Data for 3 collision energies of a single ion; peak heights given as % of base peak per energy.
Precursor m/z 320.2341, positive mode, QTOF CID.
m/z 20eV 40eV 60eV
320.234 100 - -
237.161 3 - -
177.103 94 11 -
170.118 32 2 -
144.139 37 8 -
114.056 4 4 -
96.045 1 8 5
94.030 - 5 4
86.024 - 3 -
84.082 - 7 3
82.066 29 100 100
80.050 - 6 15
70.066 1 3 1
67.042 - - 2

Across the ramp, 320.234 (C18H30N3O2+) is the base peak at the low end and 82.066 (C5H8N+) at the high end.
Precursor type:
[M+H]+
Determine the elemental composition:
C18H29N3O2
Give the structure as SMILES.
CC(C)COC1CCN(C(=O)c2cccn2C2CCNCC2)C1
